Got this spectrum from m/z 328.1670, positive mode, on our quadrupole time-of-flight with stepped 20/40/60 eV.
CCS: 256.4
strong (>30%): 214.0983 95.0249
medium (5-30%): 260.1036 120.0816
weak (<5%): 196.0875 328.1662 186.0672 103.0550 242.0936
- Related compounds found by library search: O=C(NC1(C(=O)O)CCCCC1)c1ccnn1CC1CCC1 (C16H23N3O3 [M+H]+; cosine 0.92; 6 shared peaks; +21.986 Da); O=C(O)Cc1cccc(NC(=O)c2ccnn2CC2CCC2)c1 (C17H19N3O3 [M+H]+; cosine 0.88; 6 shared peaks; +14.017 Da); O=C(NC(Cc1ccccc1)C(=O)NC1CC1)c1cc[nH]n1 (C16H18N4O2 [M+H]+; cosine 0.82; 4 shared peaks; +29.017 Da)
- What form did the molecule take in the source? [M+H]+
- Predicted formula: C18H21N3O3
- Peak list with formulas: 260.1036 C13H14N3O3+, 214.0983 C12H12N3O+, 196.0875 C12H10N3+, 120.0816 C8H10N+, 95.0249 C4H3N2O+
- Assigned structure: C1CCC(n2nccc2C(=O)Nc2cccc(C(C)C(=O)O)c2)C1
